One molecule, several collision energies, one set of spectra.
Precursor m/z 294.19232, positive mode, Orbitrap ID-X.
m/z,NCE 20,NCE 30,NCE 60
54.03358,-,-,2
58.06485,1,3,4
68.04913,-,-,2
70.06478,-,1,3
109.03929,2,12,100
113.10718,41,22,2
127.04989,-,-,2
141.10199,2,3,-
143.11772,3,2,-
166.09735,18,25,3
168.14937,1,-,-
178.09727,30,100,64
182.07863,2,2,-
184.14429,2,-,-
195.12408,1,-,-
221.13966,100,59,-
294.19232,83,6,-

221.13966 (C11H17N4O+) rules the low-energy spectrum, and 109.03929 (C5H5N2O+) rules the high-energy one.
Give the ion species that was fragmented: [M+H]+
Peak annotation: 221.13966 C11H17N4O+; 178.09727 C9H12N3O+; 166.09735 C8H12N3O+; 113.10718 C6H13N2+; 109.03929 C5H5N2O+
What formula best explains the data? C14H23N5O2
Translate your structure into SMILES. CCNC(=O)CN1CCCN(C(=O)c2ccnn2C)CC1
